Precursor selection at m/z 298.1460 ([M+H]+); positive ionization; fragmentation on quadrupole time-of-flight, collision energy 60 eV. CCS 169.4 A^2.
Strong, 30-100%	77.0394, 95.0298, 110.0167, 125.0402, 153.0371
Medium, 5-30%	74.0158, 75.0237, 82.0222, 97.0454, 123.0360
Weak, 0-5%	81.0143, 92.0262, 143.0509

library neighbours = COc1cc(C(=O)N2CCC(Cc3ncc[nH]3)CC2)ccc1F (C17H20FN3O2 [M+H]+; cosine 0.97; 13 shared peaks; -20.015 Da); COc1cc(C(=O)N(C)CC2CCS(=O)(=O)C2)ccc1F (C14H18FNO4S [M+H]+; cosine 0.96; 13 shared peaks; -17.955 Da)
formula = C15H20FNO4
fragments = 125.0402 C7H6FO+; 110.0167 C6H3FO+; 97.0454 C6H6F+; 95.0298 C6H4F+; 82.0222 C5H3F+
smiles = COc1cc(C(=O)N2CCC(OCCO)CC2)ccc1F
